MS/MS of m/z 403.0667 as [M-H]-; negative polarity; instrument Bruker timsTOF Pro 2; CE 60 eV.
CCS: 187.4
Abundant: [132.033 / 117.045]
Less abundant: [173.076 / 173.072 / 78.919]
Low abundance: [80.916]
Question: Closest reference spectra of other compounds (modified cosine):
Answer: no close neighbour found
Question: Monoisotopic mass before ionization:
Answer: 404.0736
Question: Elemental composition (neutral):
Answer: C19H21BrN2O3
Question: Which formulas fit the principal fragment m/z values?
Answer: 173.072 C10H9N2O-; 132.033 C7H4N2O-; 117.045 C7H5N2-; 78.919 Br-
Question: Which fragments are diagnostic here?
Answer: 78.919 = bromide
Question: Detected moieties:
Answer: lactam; methoxy; aniline nitrogen; benzene ring; aryl bromide
Question: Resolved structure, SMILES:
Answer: COc1cc(CN2CC(C)C(=O)Nc3ccccc32)cc(Br)c1OC
